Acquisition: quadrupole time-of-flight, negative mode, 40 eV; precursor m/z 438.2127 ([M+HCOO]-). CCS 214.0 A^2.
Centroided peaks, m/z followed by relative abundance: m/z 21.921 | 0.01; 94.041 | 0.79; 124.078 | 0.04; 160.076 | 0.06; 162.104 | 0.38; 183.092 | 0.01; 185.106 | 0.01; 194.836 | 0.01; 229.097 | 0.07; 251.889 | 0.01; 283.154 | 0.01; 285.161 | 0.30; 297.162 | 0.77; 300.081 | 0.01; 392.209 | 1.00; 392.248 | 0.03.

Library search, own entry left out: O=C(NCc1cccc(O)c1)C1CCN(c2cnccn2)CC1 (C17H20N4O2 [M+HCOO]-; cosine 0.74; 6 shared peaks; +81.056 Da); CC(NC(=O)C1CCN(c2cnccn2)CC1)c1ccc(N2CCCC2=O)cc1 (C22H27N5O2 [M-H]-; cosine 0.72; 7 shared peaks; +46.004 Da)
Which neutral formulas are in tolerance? C12H30F3N7O2S (+2.8 ppm), C22H27N5O2 (-5.0 ppm), C22H29F2NO3 (+7.5 ppm); 47 CHNOPSFCl formulas within 10 ppm
From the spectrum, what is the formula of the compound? C22H27N5O2
MS2 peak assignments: 392.209 C22H26N5O2-; 297.162 C18H21N2O2-; 285.161 C17H21N2O2-; 162.104 C9H12N3-; 94.041 C4H4N3-
Neutral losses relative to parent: CH2O2 (formic acid from the adduct) to 392.209
Putative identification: N-{1-[3-(2-oxopyrrolidin-1-yl)phenyl]ethyl}-1-(pyrazin-2-yl)piperidine-4-carboxamide
Annotation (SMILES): CC(NC(=O)C1CCN(c2cnccn2)CC1)c1cccc(N2CCCC2=O)c1
